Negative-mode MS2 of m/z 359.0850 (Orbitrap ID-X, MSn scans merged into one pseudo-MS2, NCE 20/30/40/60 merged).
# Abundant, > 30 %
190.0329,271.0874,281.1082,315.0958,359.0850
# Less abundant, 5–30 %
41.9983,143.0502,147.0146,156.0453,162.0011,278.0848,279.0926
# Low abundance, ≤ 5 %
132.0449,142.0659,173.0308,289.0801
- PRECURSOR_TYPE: [M-H]-
- Formulas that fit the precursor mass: C12H19ClF6O3 (-1.2 ppm), C12H20Cl2F2N4O2 (-2.4 ppm), C21H16N2O2S (-2.7 ppm), C14H21F4O2PS (-3.7 ppm); 63 CHNOPSFCl formulas within 5 ppm
- what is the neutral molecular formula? C21H16N2O2S
- Are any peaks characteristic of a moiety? 41.9983 = cyanate
- Count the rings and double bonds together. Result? 15
- Putative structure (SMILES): CC1SC2(C(=O)Nc3ccccc32)N(c2ccc3ccccc3c2)C1=O
